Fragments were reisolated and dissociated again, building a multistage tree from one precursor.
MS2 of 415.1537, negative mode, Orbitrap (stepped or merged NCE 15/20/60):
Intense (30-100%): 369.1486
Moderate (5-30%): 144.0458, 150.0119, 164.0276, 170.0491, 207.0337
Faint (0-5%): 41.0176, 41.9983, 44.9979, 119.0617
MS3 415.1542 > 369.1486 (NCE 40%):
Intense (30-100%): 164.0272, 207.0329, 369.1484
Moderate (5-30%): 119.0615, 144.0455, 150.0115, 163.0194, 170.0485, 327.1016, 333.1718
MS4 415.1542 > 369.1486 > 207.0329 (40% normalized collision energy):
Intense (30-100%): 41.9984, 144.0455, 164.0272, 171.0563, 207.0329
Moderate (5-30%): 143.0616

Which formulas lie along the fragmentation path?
C21H24ClN4O3- -(CH2O2)-> C20H22ClN4O- -(C10H14N2)-> C10H8ClN2O-
- Which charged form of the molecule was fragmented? [M+HCOO]-
- Give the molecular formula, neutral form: C20H23ClN4O
- Give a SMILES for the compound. CC(C)n1cc2c(n1)C(NC(=O)Cc1c[nH]c3cccc(Cl)c13)CCC2
